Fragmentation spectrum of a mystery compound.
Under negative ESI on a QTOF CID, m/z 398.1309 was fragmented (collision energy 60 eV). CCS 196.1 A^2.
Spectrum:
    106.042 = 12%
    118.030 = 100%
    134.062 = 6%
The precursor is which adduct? [M+Cl]-
Monoisotopic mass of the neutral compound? 363.1617
Main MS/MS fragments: 134.062 C8H8NO-, 118.030 C7H4NO-
Neutral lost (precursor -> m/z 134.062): C10H17ClN2O2S
Molecular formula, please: C18H25N3O3S
Output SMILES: O=S(=O)(Cc1noc2ccccc12)NC1CCN(CC2CCCC2)C1
